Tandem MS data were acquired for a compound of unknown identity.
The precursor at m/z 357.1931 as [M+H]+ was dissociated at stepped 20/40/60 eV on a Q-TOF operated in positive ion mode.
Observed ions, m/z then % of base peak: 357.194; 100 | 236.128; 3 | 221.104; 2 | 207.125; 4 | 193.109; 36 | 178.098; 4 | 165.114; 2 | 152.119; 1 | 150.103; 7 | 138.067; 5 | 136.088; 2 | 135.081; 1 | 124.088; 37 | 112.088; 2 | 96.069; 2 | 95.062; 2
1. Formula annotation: C19H24N4O3
2. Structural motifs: amide, lactam, benzene ring, pyrazole
3. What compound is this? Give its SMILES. c1(OCC(=O)NC2CCN(c3cc(C)nn3C)C2=O)ccc(CC)cc1
